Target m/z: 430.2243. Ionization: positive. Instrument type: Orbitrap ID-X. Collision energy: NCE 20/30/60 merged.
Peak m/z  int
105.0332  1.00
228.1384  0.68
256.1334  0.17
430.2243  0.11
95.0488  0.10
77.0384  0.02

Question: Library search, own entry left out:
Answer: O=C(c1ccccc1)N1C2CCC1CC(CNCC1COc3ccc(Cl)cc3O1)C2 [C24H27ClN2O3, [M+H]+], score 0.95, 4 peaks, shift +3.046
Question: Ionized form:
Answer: [M+H]+
Question: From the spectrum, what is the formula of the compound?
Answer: C25H27N5O2
Question: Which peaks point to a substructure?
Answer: 105.0332 = benzoyl; 77.0384 = phenyl
Question: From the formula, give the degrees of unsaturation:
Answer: 15
Question: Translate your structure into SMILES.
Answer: Cn1cnnc1-c1cccc(NC(=O)C2CC3CCCCC3N2C(=O)c2ccccc2)c1
